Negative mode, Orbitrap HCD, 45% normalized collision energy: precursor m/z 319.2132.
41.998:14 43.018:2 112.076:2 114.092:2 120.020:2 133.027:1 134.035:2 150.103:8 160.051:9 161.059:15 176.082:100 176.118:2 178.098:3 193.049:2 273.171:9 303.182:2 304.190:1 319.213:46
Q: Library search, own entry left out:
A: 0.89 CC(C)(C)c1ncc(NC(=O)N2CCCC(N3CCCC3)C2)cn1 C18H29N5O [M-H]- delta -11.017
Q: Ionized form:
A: [M-H]-
Q: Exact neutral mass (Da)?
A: 320.2212
Q: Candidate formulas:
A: C12H29ClN8 (+0.3 ppm), C16H32O6 (+1.8 ppm), C17H28N4O2 (-2.3 ppm), C10H28N10S (-4.5 ppm); 6 CHNOPSFCl formulas within 5 ppm
Q: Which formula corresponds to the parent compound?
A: C17H28N4O2
Q: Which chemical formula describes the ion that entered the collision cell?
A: C17H27N4O2-
Q: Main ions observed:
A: 176.082 C9H10N3O-; 161.059 C8H7N3O-; 41.998 CNO-
Q: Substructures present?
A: urea, piperidine, pyrimidine
Q: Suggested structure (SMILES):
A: CCOCC1CCCN(C(=O)Nc2cnc(C(C)(C)C)nc2)C1
